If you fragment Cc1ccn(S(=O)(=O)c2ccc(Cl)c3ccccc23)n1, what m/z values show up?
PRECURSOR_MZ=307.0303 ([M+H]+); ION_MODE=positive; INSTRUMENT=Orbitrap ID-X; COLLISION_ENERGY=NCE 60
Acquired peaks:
'189.0214': 100
'179.0259': 34
'126.0463': 25 <C10H6+>
'161.0153': 20 <C10H6Cl+>
'149.0152': 19
'177.0103': 9
'143.0491': 5
'144.0568': 4
